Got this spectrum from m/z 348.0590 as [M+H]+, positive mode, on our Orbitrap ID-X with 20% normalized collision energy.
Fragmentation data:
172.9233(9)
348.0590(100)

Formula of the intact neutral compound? C17H18BrNO2. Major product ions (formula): 172.9233 C5H2BrO2+. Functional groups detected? amide, benzene ring, piperidine, furan, aryl bromide. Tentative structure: O=C(c1ccc(Br)o1)N1CCC(Cc2ccccc2)CC1.
